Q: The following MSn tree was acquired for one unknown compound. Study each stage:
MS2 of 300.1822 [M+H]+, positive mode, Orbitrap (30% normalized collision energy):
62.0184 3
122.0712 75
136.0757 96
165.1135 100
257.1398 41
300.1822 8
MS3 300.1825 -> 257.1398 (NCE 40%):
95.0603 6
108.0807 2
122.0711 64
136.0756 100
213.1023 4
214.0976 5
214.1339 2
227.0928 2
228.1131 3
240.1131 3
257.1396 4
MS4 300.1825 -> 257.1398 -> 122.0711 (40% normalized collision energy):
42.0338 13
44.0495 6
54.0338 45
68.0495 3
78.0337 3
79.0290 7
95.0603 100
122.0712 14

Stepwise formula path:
C16H22N5O+ -(C2H5N)-> C14H17N4O+ -(C8H9NO)-> C6H8N3+
{"formula": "C16H21N5O", "smiles": "Cc1cc(C)c(CNc2ncnc3c2CN(C)CC3)c(=O)[nH]1"}
